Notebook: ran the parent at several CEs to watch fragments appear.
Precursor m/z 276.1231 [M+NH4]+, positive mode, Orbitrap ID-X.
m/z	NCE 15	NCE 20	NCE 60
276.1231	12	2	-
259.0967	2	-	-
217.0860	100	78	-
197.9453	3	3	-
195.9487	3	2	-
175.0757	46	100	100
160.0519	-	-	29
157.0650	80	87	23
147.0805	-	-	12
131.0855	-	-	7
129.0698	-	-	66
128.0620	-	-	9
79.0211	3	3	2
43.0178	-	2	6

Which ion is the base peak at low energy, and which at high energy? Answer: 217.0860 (C13H13O3+) and 175.0757 (C11H11O2+), respectively.
MolecularFormula: C15H14O4. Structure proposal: c1cccc2c(OC(C)=O)c(C)cc(OC(C)=O)c12. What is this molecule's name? Acetomenaphthone.
